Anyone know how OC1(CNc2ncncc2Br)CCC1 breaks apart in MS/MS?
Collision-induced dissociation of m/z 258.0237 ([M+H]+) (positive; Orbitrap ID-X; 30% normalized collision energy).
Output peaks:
big peaks, >30% at m/z 160.0869 [C9H10N3+],173.9662 [C4H5BrN3+],240.0131 [C9H11BrN3+],258.0236 [C9H13BrN3O+].
mid-size peaks, 5-30% at m/z 67.0542 [C5H7+],107.0603,134.0838,161.0947 [C9H11N3+],213.0023,222.9866 [C9H8BrN2+].
small peaks, <5% at m/z 133.0760,185.9659 [C5H5BrN3+].
